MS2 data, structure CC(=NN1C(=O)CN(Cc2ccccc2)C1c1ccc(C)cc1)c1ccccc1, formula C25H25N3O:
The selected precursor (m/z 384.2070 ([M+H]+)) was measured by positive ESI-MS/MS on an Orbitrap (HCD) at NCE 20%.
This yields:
(91.0540 5)
(105.0697 2)
(120.0805 8)
(237.1387 100)
(384.2074 19)
